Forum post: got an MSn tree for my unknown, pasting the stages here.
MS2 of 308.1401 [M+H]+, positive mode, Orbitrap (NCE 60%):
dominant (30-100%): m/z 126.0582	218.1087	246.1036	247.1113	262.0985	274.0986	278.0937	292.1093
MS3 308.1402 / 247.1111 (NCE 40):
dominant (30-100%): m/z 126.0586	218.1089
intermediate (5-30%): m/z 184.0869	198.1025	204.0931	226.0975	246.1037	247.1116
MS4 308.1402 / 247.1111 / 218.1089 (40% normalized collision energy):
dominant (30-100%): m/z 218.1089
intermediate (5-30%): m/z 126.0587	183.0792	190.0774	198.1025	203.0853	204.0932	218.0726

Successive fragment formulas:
C15H19FN3O3+, minus C2H5O2 gives C13H14FN3O+, minus CHO gives C12H13FN3+
{"formula": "C15H18FN3O3", "smiles": "c1(Nc2ncnc(CC)c2F)cc(OC)c(OC)c(OC)c1"}
